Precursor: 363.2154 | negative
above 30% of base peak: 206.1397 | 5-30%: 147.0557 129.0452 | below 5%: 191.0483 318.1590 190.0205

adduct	[M+HCOO]-
formula	C16H26N6O
rdbe	7
smiles	CNc1cc(N2CCCC2CNC(=O)NCC=C(C)C)ncn1
instrument	Bruker timsTOF Pro 2
collision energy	40 eV
ccs	193.7
